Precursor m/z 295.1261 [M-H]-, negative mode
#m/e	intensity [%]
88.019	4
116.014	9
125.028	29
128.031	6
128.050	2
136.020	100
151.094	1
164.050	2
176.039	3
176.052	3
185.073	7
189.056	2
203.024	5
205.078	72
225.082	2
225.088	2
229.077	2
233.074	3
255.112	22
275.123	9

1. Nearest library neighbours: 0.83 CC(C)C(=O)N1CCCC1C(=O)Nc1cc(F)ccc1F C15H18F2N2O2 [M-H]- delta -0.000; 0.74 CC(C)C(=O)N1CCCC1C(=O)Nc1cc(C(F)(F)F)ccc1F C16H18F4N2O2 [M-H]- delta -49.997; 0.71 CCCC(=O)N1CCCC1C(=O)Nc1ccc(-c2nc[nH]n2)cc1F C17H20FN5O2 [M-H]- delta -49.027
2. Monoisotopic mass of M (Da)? 296.1336
3. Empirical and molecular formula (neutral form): C15H18F2N2O2
4. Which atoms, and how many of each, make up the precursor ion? C15H17F2N2O2-
5. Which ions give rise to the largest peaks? 255.112 C15H15N2O2-; 205.078 C11H10FN2O-; 136.020 C7H3FNO-
6. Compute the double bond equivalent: 7
7. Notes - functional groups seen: amide; benzene ring; pyrrolidine; aryl fluoride
8. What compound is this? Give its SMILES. CC(C)C(=O)N1CCCC1C(=O)Nc1ccc(F)cc1F
9. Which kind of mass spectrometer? Bruker timsTOF Pro 2
10. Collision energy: 40 eV
11. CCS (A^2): 167.8
